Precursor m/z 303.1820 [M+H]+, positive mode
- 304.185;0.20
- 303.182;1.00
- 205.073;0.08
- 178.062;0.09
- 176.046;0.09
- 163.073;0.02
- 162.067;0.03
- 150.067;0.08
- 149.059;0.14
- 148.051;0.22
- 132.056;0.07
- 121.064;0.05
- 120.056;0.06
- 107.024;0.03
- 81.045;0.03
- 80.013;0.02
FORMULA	C16H22N4O2
PRECURSOR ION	C16H23N4O2+
SMILES	CC(C)CC1CCN(C(=O)c2cc(=O)[nH]c3ncn(C)c23)C1
NAME	1-methyl-7-[3-(2-methylpropyl)pyrrolidine-1-carbonyl]-1H,4H,5H-imidazo[4,5-b]pyridin-5-one
INSTRUMENT	Bruker timsTOF Pro 2
COLLISION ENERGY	20/40/60 eV combined
CCS	178.3
